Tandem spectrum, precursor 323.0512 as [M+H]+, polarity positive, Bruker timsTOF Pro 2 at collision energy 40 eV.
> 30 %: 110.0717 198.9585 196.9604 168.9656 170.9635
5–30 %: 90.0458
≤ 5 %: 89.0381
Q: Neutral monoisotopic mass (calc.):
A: 322.0429
Q: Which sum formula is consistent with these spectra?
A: C13H15BrN4O
Q: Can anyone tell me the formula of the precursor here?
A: C13H16BrN4O+
Q: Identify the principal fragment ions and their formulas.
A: 196.9604 C8H6BrO+; 168.9656 C7H6Br+; 110.0717 C5H8N3+
Q: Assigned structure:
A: Cc1cc(Br)ccc1C(=O)NCCc1nncn1C
